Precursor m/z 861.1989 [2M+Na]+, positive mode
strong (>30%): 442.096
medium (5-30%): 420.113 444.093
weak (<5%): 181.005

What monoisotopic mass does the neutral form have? 419.1052. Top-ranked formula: C21H17N5O3S. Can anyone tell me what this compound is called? 2-benzyl-4-{5-[(2-oxopyrrolidin-3-yl)sulfanyl]-1,3,4-oxadiazol-2-yl}-1,2-dihydrophthalazin-1-one. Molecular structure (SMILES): O=C1NCCC1Sc1nnc(-c2nn(Cc3ccccc3)c(=O)c3ccccc23)o1. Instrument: Bruker timsTOF Pro 2. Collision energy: 40 eV. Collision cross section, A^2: 272.1.
